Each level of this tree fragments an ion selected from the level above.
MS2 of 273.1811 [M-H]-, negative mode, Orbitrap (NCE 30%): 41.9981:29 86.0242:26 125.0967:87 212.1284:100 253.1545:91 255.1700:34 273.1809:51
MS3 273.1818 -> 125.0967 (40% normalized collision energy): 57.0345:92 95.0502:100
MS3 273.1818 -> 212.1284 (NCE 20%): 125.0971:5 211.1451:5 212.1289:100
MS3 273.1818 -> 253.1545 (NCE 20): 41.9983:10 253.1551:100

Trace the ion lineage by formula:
C13H25N2O4- -(C5H12N2O3)-> C8H13O-
C13H25N2O4- -(C2H7NO)-> C11H18NO3-
C13H25N2O4- -(H4O)-> C13H21N2O3-
formula: C13H26N2O4
class: Amines
smiles: O=C(CCCCCCCC(=O)NCCO)NCCO
name: Adelmidrol
